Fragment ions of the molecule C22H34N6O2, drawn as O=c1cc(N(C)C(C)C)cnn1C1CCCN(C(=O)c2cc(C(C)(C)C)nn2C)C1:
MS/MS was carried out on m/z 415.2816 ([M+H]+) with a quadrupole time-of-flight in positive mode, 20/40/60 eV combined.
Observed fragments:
strong (>30%): 165.103 415.283
medium (5-30%): 277.166 248.176 168.114 192.114
weak (<5%): 126.067 110.061
Collision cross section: 212.9
